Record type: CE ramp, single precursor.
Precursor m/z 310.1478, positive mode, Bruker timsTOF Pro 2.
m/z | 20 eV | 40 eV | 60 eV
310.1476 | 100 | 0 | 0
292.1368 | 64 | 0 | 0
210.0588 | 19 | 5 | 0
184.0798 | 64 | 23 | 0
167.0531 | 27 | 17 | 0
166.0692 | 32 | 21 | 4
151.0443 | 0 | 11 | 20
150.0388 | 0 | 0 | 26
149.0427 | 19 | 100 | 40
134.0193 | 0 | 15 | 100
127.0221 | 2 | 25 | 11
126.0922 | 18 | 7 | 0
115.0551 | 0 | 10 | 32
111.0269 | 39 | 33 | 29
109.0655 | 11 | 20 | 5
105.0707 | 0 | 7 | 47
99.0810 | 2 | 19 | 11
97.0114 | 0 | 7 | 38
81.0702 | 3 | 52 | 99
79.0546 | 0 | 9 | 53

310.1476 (C16H24NO3S+) dominates at low energy and 134.0193 (C8H6S+) at high energy.
ADDUCT: [M+H]+
FRAGMENTS: 292.1368 C16H22NO2S+; 210.0588 C10H12NO2S+; 184.0798 C9H14NOS+; 167.0531 C9H11OS+; 166.0692 C9H12NS+; 150.0388 C8H8NS+; 149.0427 C9H9S+; 134.0193 C8H6S+
FORMULA: C16H23NO3S
SMILES: CC1(CNC(=O)C2(O)CCCCC2)OCCc2sccc21
